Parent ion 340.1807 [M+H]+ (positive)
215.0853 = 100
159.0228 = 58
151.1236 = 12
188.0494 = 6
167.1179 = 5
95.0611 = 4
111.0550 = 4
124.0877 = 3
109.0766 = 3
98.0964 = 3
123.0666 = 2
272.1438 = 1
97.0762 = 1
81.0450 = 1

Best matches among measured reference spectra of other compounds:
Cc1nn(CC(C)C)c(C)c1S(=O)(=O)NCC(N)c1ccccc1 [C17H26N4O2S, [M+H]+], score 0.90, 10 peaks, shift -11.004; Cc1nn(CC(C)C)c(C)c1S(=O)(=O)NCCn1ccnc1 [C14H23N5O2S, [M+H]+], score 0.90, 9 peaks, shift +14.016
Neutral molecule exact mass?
339.1729
Which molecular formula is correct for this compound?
C15H25N5O2S
Which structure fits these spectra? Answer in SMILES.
Cc1nn(CC(C)C)c(C)c1S(=O)(=O)N(C)CCn1cccn1
Instrument:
Bruker timsTOF Pro 2
Energy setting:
40 eV
CCS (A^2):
179.6
